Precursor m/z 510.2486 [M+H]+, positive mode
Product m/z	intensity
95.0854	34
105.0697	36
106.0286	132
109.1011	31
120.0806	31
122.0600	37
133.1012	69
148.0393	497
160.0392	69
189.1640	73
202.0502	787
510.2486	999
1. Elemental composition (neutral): C29H35NO7
2. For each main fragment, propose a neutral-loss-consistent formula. 202.0502 C11H8NO3+; 189.1640 C14H21+; 160.0392 C9H6NO2+; 133.1012 C10H13+; 105.0697 C8H9+
3. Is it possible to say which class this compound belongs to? Steroids and steroid derivatives
4. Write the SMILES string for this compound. c1ncccc1-c1cc2c(c(=O)o1)CC1C(C)(CCC3C(C)(COC(C)=O)C(OC(C)=O)CCC13C)O2
5. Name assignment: Pyripyropene O
6. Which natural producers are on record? Aspergillus fumigatus
7. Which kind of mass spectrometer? Orbitrap ID-X
8. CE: stepped or merged NCE 20/45/60
